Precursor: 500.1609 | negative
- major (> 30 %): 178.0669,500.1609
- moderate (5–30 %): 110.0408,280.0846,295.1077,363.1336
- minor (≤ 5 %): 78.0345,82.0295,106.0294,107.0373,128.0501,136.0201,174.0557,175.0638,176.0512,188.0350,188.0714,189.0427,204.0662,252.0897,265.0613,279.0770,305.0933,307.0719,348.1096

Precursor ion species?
[M-H]-
Which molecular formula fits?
C28H24FN3O5
Compound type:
Organic oxygen compounds > Organooxygen compounds > Ethers
Enter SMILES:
COc1cc2nccc(Oc3ccc(NC(=O)C4(C(=O)Nc5ccc(F)cc5)CC4)cc3)c2cc1OC
Proper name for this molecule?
Cabozantinib
Instrument:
Orbitrap ID-X
Collision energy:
merged NCE 20/45/60
